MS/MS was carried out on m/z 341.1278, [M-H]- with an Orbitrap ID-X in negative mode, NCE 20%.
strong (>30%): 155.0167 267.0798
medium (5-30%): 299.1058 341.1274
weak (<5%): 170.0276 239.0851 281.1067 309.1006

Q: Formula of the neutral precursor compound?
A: C14H22N4O4S
Q: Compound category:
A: Amino acids, peptides, and analogues
Q: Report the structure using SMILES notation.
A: COC(=O)C(CCCN=C(N)N)NS(=O)(=O)c1ccc(C)cc1
Q: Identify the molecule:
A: Tame
